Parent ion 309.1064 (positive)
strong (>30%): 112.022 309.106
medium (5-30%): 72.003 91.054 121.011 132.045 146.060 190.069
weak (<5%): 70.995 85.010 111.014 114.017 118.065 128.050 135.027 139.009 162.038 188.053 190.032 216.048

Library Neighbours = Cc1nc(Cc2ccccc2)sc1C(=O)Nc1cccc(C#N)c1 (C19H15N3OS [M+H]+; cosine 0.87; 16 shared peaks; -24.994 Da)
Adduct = [M+H]+
Formula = C18H16N2OS
Rdbe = 12
Groups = amide, benzene ring, thiazole
Smiles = Cc1nc(Cc2ccccc2)sc1C(=O)Nc1ccccc1
Instrument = Bruker timsTOF Pro 2
Collision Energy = stepped 20/40/60 eV
Ccs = 174.3
